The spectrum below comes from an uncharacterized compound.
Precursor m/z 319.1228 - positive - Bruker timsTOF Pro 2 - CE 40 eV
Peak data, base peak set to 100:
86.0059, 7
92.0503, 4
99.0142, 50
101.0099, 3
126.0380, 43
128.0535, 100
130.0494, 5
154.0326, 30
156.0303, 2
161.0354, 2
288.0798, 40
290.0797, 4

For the [M+H]+ case the neutral comes to 319.1228 - 1.0073 = 318.1155 Da.
Mass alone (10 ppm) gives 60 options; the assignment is C15H18N4O2S, error +1.5 ppm, RDBE 9.
Sub-formulas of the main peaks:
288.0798 C14H14N3O2S+, loss of methylamine (CH5N)
154.0326 C7H8NOS+, loss of C8H11N3O
128.0535 C6H10NS+, loss of C9H9N3O2
126.0380 C6H8NS+, loss of C9H11N3O2
99.0142 C4H5NS+, loss of C11H14N3O2
Structural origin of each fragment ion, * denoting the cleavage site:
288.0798 *C(=O)Nc1cccc(NC(=O)c2cnc(CCC)s2)c1
154.0326 *C(=O)c1cnc(CCC)s1
128.0535 *c1cnc(CCC)s1
126.0380 *c1cnc(CCC)s1
Annotated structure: N-{3-[(methylcarbamoyl)amino]phenyl}-2-propyl-1,3-thiazole-5-carboxamide (C15H18N4O2S), CCCc1ncc(C(=O)Nc2cccc(NC(=O)NC)c2)s1
